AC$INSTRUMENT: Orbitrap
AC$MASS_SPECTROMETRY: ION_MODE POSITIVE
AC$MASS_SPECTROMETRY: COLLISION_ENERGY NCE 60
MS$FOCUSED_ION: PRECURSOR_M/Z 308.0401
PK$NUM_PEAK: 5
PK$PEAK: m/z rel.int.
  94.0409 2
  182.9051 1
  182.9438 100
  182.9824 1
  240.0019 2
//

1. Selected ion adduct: [M+H]+
2. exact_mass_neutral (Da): 307.0320
3. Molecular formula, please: C13H14BrN3O
4. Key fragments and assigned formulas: 182.9438 C7H4BrO+
5. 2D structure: O=C(NCCCn1ccnc1)c1ccccc1Br
